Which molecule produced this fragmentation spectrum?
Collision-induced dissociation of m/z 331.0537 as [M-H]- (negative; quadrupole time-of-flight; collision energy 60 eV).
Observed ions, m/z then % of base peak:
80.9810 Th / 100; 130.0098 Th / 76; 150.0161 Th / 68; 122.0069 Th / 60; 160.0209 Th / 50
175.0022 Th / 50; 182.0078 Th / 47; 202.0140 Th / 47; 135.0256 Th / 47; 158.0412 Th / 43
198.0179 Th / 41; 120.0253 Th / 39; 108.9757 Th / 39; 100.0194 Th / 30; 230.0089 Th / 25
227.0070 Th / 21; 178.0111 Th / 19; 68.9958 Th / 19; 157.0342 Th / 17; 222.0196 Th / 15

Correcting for [M-H]-, the parent compound comes out at 331.0537 + 1.0073 = 332.0610 Da.
Taking C14H12F4N2OS from the 104 candidates at 10 ppm (+1.0 ppm error, RDBE 8).
Formulas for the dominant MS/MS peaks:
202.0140 C8H6F2NOS-, loss of C6H5F2N
150.0161 C8H2F2N-, loss of C6H9F2NOS
130.0098 C8HFN-, loss of C6H10F3NOS
122.0069 C6H4NS-, loss of C8H7F4NO
80.9810 C4HS-, loss of C10H10F4N2O
It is 2-(2-methyl-1,3-thiazol-4-yl)-N-[2,2,2-trifluoro-1-(4-fluorophenyl)ethyl]acetamide, C14H12F4N2OS; SMILES string Cc1nc(CC(=O)NC(c2ccc(F)cc2)C(F)(F)F)cs1.
